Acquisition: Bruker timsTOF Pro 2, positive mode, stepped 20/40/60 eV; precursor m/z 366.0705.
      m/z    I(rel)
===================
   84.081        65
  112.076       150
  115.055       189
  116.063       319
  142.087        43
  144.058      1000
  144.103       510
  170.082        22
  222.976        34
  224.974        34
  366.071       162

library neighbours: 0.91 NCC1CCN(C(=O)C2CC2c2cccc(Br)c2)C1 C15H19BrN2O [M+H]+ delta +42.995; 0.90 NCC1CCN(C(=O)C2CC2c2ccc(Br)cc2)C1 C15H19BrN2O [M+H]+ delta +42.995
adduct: [M+H]+
neutral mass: 365.0627
formula: C17H20BrNO3
diagnostic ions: 84.081 = tetrahydropyridinium (piperidine type)
smiles: O=C(C1CC1c1cccc(Br)c1)N1CCC(C(=O)OC)CC1
